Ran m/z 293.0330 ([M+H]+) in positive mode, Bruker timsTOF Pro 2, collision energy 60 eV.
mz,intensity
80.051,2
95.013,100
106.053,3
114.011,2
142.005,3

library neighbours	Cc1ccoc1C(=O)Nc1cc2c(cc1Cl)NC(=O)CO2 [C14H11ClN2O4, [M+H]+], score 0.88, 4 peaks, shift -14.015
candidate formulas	C13H15Cl2FS (+0.6 ppm), C13H9ClN2O4 (+2.2 ppm), C7H7F2N6O3P (-9.6 ppm); 68 CHNOPSFCl formulas within 10 ppm
formula	C13H9ClN2O4
fragments	142.005 C6H5ClNO+, 106.053 C6H6N2+, 95.013 C5H3O2+
smiles	O=C1COc2cc(NC(=O)c3ccco3)c(Cl)cc2N1
